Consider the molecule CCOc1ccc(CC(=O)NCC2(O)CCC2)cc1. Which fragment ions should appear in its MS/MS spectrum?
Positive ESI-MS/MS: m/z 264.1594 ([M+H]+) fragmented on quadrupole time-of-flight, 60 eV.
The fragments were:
strong (>30%): 107.049 [C7H7O+] 77.039 [C6H5+]
medium (5-30%): 79.055 [C6H7+]
weak (<5%): 84.082 [C5H10N+]
